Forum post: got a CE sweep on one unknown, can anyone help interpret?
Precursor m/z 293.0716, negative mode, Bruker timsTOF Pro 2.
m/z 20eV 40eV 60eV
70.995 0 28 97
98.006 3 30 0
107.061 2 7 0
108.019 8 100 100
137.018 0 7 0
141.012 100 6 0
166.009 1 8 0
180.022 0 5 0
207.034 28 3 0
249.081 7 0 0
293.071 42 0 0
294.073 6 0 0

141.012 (C5H5N2OS-) is most intense at low collision energy but is overtaken by 108.019 (C4H2N3O-) at high collision energy.
Q: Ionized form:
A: [M-H]-
Q: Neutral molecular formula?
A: C12H14N4O3S
Q: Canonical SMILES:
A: Cc1ncsc1C(=O)Nc1ccn(C(C)(C)C(=O)O)n1
